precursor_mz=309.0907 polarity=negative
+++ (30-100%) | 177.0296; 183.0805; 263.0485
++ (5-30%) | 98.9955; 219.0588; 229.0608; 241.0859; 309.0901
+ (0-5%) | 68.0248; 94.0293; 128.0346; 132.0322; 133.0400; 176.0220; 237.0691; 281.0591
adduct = [M-H]-
candidate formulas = C17H14F4O (-0.3 ppm), C14H18N2O4S (-2.4 ppm), C14H24ClFS2 (-3.9 ppm); 28 CHNOPSFCl formulas within 5 ppm
formula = C14H18N2O4S
precursor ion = C14H17N2O4S-
neutral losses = C2H6O (ethanol) to 263.0485
groups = ester, amide, thioether, pyridine
smiles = c1cnc(OC2CCSC2)cc1C(=O)NCC(=O)OCC
instrument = Orbitrap ID-X
collision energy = NCE 30%
